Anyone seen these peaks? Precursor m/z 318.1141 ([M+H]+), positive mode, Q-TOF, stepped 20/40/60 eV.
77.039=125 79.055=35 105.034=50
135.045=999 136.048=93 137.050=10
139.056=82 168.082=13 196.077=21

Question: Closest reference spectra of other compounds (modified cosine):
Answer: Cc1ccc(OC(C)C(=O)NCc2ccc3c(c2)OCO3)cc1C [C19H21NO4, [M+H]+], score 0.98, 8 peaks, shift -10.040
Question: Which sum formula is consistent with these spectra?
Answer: C17H16FNO4
Question: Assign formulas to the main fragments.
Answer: 139.056 C8H8FO+; 135.045 C8H7O2+; 105.034 C7H5O+; 79.055 C6H7+; 77.039 C6H5+
Question: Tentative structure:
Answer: CC(Oc1ccccc1F)C(=O)NCc1ccc2c(c1)OCO2
